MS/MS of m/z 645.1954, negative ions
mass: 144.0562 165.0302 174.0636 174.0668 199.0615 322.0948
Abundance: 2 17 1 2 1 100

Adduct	[2M-H]-
Formula	C16H13N5O3
Fragments	322.0948 C16H12N5O3-; 165.0302 C7H5N2O3-
Smiles	O=C(NCc1nc(-c2ccccc2)n[nH]1)c1cccc([N+](=O)[O-])c1
Instrument	Bruker timsTOF Pro 2
Collision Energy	40 eV
Ccs	250.4
